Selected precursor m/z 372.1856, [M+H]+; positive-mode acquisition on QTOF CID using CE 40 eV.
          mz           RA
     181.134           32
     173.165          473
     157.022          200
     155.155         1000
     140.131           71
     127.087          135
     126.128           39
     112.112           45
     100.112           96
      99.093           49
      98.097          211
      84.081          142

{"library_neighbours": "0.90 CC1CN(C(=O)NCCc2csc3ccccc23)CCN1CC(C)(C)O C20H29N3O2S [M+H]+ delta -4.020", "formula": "C18H27ClFN3O2", "precursor_ion": "C18H28ClFN3O2+", "name": "N-[1-(2-chloro-6-fluorophenyl)ethyl]-4-(2-hydroxy-2-methylpropyl)-3-methylpiperazine-1-carboxamide", "smiles": "OC(C)(C)CN1CCN(C(=O)NC(C)c2c(F)cccc2Cl)CC1C"}
